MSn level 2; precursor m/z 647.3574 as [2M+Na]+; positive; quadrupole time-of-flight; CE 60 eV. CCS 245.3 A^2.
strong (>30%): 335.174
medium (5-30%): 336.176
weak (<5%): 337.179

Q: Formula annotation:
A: C19H24N2O2
